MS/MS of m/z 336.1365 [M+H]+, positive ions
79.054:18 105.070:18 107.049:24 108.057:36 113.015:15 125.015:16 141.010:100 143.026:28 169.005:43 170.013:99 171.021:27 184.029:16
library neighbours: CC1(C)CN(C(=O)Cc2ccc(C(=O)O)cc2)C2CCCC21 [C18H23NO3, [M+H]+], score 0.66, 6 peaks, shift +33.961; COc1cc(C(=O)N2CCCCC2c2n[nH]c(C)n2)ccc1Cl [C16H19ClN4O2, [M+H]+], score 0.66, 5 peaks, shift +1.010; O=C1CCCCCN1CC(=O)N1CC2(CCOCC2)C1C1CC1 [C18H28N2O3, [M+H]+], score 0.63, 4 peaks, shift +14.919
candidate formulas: C10H22N7O2PS (-0.3 ppm), C18H22ClNO3 (+1.2 ppm), C19H17F4N (-1.5 ppm), C14H23FNO5P (-1.7 ppm), C10H20F3N3O6 (-3.6 ppm); 29 CHNOPSFCl formulas within 5 ppm
formula: C18H22ClNO3
precursor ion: C18H23ClNO3+
fragments: 171.021 C8H8ClO2+; 170.013 C8H7ClO2+; 169.005 C8H6ClO2+; 143.026 C7H8ClO+; 141.010 C7H6ClO+
diagnostic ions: 125.015 = chlorobenzyl
groups: alcohol, methoxy, secondary amine, benzene ring, aryl chloride
smiles: CCOc1c(CNCC(O)c2ccccc2)cc(Cl)cc1OC
instrument: Orbitrap ID-X
collision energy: NCE 60%
